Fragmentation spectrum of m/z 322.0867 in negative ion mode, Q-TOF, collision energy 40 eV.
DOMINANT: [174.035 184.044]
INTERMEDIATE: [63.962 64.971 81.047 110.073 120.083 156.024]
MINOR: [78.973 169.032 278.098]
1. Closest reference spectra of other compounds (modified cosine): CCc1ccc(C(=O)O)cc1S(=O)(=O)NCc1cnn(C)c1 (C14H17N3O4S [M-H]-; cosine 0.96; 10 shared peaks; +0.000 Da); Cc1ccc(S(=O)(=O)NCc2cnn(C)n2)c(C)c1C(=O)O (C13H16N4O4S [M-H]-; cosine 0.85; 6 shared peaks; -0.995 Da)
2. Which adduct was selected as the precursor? [M-H]-
3. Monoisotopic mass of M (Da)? 323.0940
4. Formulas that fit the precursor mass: C14H17N3O4S (0.0 ppm), C9H15ClF5N5 (+1.1 ppm), C13H15FN5O2P (-2.4 ppm), C16H18ClNO4 (+4.8 ppm), C7H17F3N5O4P (-9.4 ppm); 65 CHNOPSFCl formulas within 10 ppm
5. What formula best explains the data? C14H17N3O4S
6. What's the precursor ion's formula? C14H16N3O4S-
7. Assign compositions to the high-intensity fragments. 184.044 C8H10NO2S-; 174.035 C5H8N3O2S-; 156.024 C5H6N3OS-; 110.073 C5H8N3-; 64.971 HO2S-
8. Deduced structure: Cc1cc(C(=O)O)cc(S(=O)(=O)NCc2cnn(C)c2)c1C
